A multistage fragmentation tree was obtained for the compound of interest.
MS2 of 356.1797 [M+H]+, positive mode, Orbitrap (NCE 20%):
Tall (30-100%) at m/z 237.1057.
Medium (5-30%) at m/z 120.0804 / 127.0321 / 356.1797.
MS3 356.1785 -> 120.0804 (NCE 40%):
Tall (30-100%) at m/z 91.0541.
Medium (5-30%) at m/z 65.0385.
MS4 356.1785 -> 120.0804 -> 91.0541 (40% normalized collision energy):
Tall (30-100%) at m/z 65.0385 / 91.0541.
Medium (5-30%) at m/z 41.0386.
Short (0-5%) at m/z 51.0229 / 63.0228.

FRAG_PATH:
C20H26N3OS+ -(C12H16N2OS)-> C8H10N+ -(CH3N)-> C7H7+
1. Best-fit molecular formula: C20H25N3OS
2. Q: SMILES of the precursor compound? O=C(Nc1nc2c(s1)CN(Cc1ccccc1)CC2)C1CCCCC1
3. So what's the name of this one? N-{5-BENZYL-4H,5H,6H,7H-[1,3]THIAZOLO[5,4-C]PYRIDIN-2-YL}CYCLOHEXANECARBOXAMIDE
